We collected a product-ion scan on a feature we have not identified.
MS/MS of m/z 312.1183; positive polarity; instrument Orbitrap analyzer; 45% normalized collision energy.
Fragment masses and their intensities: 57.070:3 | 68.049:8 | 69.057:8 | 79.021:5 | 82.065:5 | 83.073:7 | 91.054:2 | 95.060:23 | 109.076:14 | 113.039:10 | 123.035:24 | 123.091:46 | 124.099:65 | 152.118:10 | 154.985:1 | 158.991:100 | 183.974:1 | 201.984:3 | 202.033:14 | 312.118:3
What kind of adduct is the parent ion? [M+H]+. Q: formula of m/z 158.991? C6H4FO2S+. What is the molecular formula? C14H18FN3O2S. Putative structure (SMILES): O=S(=O)(c1ccc(F)cc1)N(C)Cc1cn(CC)nc1C.
